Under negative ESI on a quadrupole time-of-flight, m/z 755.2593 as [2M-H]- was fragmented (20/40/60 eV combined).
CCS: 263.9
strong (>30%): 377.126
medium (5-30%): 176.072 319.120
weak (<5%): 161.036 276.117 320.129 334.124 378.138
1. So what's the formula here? C20H18N4O4
2. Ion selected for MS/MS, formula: C40H35N8O8-
3. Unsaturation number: 14
4. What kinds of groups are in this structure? amide; lactam; benzene ring
5. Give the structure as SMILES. O=C(COc1ccc(N2CCCC2=O)cc1)Nc1cccc(-c2nnco2)c1
